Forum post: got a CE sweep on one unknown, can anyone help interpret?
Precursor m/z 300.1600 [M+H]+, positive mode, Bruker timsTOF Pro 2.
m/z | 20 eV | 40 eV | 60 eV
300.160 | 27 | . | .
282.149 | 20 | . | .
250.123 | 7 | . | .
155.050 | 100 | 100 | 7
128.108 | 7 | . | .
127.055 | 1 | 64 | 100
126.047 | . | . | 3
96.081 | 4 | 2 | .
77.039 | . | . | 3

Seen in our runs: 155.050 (C11H7O+) tops the low-energy scan, 127.055 (C10H7+) tops the high-energy scan.
Q: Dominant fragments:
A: 282.149 C18H20NO2+, 155.050 C11H7O+, 127.055 C10H7+
Q: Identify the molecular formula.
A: C18H21NO3
Q: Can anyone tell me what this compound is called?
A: 4-(methoxymethyl)-1-(naphthalene-2-carbonyl)piperidin-4-ol
Q: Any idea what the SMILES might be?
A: COCC1(O)CCN(C(=O)c2ccc3ccccc3c2)CC1
